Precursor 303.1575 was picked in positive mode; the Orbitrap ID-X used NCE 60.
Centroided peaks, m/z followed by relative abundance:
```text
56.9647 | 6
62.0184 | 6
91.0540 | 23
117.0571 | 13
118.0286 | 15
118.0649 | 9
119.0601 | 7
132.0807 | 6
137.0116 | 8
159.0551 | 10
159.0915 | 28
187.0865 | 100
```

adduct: [M]+
neutral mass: 303.1583
precursor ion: C16H21N3O3+
fragments: 187.0865 C11H11N2O+, 159.0915 C10H11N2+, 159.0551 C9H7N2O+, 132.0807 C9H10N+, 119.0601 C7H7N2+, 118.0649 C8H8N+, 118.0286 C7H4NO+, 117.0571 C8H7N+
formula: C16H21N3O3
rdbe: 8
groups: ester; amide; methoxy; aniline nitrogen; benzene ring
smiles: COC(=O)CCCNC(=O)c1ccc(N2CCC(C)=N2)cc1
